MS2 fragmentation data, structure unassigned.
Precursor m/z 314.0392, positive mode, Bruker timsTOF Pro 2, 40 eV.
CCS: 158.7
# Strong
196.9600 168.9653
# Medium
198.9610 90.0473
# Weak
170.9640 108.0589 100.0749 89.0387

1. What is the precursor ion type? [M+H]+
2. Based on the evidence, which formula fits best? C13H16BrNO3
3. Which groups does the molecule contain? amide; alcohol; benzene ring; pyrrolidine; aryl bromide
4. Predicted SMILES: Cc1ccc(Br)c(C(=O)N2CC(O)CC2CO)c1
